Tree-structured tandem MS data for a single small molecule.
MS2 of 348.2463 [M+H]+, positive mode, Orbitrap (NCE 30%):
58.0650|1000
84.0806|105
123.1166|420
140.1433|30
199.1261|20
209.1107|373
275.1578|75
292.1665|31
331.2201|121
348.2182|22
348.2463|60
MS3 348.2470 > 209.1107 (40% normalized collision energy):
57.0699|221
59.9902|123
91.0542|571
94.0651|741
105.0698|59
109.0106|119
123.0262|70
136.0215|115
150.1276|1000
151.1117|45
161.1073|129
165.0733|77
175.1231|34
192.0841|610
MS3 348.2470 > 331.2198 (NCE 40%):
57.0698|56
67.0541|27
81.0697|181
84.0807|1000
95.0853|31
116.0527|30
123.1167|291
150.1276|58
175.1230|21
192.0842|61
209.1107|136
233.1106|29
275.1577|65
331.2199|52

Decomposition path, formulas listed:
C20H34N3S+ -(C9H17N)-> C11H17N2S+
C20H34N3S+ -(H3N)-> C20H31N2S+
Question: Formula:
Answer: C20H33N3S
Question: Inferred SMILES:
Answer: CCCCc1ccc(NC(=S)NC2CC(C)(C)NC(C)(C)C2)cc1
